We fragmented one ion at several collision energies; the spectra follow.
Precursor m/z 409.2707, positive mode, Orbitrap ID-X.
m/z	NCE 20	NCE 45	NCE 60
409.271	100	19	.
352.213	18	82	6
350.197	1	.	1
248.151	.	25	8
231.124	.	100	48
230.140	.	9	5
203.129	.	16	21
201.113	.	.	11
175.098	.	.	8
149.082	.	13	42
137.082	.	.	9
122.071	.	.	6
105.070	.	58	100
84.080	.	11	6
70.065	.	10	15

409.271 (C23H33N6O+) is most intense at low collision energy but is overtaken by 105.070 (C8H9+) at high collision energy.
1. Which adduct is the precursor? [M+H]+
2. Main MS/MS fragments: 352.213 C20H26N5O+, 248.151 C12H18N5O+, 231.124 C12H15N4O+, 203.129 C11H15N4+, 201.113 C11H13N4+, 149.082 C7H9N4+, 105.070 C8H9+, 84.080 C5H10N+
3. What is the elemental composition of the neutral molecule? C23H32N6O
4. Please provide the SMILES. c1ncc(N2CCC(C(=O)NC(C)c3ccccc3)CC2)c(N2CCN(C)CC2)n1
